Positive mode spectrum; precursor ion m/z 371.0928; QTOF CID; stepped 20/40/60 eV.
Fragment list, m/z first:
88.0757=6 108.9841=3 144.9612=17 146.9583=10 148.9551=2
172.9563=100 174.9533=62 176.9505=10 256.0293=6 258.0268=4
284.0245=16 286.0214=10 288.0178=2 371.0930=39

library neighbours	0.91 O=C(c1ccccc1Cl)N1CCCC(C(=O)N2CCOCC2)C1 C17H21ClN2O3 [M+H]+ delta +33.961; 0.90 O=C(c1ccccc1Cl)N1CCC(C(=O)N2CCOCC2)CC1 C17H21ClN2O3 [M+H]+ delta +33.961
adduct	[M+H]+
formula	C17H20Cl2N2O3
precursor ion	C17H21Cl2N2O3+
groups	amide, benzene ring, piperidine, morpholine, aryl chloride
smiles	O=C(c1ccc(Cl)cc1Cl)N1CCC(C(=O)N2CCOCC2)CC1
